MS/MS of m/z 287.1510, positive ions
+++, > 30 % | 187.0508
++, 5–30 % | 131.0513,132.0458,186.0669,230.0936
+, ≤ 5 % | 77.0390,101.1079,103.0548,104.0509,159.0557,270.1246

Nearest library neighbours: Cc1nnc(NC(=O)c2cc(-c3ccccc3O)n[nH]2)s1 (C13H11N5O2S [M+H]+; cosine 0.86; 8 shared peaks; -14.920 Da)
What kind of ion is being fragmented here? [M+H]+
Which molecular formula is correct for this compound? C15H18N4O2
Neutral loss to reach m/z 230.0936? C3H7N
2D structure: CC1CN(C(=O)c2cc(-c3ccccc3O)[nH]n2)CCN1
Annotated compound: 2-{3-[(3R)-3-methylpiperazine-1-carbonyl]-1H-pyrazol-5-yl}phenol
Instrument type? Bruker timsTOF Pro 2
CE: 40 eV
Collision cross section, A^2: 167.6
